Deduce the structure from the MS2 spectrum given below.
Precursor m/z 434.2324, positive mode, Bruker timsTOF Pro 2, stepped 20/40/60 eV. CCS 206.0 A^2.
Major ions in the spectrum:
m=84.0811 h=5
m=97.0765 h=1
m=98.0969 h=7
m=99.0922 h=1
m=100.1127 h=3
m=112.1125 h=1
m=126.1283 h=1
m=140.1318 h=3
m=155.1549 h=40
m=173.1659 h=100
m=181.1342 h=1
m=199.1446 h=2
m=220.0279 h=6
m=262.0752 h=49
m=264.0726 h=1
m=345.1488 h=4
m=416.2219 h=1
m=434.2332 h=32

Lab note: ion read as [M+H]+, so M = 434.2324 - 1.0073 = 433.2251 Da.
Accurate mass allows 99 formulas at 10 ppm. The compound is C22H32ClN5O2 (+1.5 ppm, 9 rings plus double bonds).
Sub-formulas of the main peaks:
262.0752 C13H13ClN3O+, loss of C9H20N2O
220.0279 C10H7ClN3O+, loss of C12H26N2O
173.1659 C9H21N2O+, loss of C13H12ClN3O
155.1549 C9H19N2+, loss of C13H14ClN3O2
98.0969 C6H12N+, loss of C16H21ClN4O2
Fragment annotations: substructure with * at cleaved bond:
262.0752 *C(=O)Nc1cnn(-c2ccccc2Cl)c1C(C)C
220.0279 *C(=O)Nc1cnn(-c2ccccc2Cl)c1*
173.1659 *N1CCN(CC(C)(C)O)C(C)C1
155.1549 *N1CCN(CC(*)(C)C)C(C)C1
The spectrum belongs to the C22H32ClN5O2 compound CC(C)c1c(NC(=O)N2CCN(CC(C)(C)O)C(C)C2)cnn1-c1ccccc1Cl.
